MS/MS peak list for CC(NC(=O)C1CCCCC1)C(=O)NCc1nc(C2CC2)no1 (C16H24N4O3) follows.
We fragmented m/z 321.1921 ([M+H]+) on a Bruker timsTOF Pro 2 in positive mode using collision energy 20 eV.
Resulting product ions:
strong (>30%): 154.123 [C9H16NO+] 182.118 [C10H16NO2+]
medium (5-30%): 83.086 [C6H11+] 111.081 [C7H11O+] 211.120 [C9H15N4O2+]
weak (<5%): 303.182 [C16H23N4O2+]
CCS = 175.7
